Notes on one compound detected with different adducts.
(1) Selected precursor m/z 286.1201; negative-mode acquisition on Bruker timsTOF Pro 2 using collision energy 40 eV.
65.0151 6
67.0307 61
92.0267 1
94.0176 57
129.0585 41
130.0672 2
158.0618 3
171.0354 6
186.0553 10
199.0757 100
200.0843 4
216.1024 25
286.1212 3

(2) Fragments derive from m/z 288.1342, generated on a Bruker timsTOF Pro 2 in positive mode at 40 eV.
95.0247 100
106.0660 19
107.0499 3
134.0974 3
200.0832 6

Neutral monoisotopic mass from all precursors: 287.1274 from 286.1201 as [M-H]-, 287.1269 from 288.1342 as [M+H]+.
formula: C15H17N3O3
fragments: from the [M-H]- precursor, 186.0553 C11H8NO2-; 129.0585 C9H7N-; 94.0176 C4H2N2O-; 67.0307 C3H3N2-; 65.0151 C3HN2-
smiles: c1c[nH]nc1C(=O)Nc1ccc(CC(C)C(=O)OC)cc1
